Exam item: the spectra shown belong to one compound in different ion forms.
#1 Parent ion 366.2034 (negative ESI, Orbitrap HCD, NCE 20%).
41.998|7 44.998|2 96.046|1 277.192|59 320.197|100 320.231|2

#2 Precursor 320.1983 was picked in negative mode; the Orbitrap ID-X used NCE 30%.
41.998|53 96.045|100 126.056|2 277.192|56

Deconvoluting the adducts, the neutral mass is 321.2052 from 366.2034 as [M+HCOO]-, 321.2056 from 320.1983 as [M-H]-.
Formula	C17H27N3O3
Fragments	from the [M-H]- precursor, 96.045 C5H6NO-, 41.998 CNO-
Smiles	CCn1cc(CNC(=O)CCCC2CCCCC2)c(=O)[nH]c1=O
